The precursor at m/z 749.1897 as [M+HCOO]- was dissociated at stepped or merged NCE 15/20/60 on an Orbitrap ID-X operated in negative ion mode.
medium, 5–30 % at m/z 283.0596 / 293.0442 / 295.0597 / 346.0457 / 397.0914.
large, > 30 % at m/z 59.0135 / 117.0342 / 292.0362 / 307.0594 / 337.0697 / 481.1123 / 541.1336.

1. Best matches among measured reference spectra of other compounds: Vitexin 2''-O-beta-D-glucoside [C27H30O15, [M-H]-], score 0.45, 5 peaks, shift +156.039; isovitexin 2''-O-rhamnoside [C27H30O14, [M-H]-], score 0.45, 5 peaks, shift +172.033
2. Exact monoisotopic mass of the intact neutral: 704.1952
3. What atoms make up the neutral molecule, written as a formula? C33H36O17
4. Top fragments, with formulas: 541.1336 C27H25O12-, 481.1123 C25H21O10-, 337.0697 C19H13O6-, 307.0594 C18H11O5-, 293.0442 C17H9O5-, 292.0362 C17H8O5-, 117.0342 C8H5O-, 59.0135 C2H3O2-
5. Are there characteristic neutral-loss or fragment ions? 59.0135 = acetate or sugar cross-ring ion
6. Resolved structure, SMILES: COc1c(C2OCC(OC(C)=O)C(OC(C)=O)C2OC(C)=O)c(O)cc2oc(-c3ccc(OC4OC(CO)C(O)C(O)C4O)cc3)cc(=O)c12
